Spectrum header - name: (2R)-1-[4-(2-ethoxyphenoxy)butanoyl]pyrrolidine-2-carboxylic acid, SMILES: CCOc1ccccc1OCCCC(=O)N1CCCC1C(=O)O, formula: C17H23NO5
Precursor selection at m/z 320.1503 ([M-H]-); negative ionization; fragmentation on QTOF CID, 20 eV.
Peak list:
108.0196 (3, C6H4O2-), 109.0290 (14, C6H5O2-), 114.0556 (100, C5H8NO2-), 137.0606 (33, C8H9O2-), 182.0817 (6, C9H12NO3-), 320.1498 (52, C17H22NO5-)
CCS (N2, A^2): 262.4
